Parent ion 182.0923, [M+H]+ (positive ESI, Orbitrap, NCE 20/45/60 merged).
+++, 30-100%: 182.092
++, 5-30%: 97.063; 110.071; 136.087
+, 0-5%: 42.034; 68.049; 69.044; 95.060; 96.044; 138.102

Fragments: 136.087 C7H10N3+; 110.071 C5H8N3+; 97.063 C4H7N3+
Neutral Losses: CH2O2 (formic acid (or H2O + CO)) to 136.087
Formula: C8H11N3O2
Rdbe: 5
Smiles: Cc1nc2n(n1)CC(C(=O)O)CC2
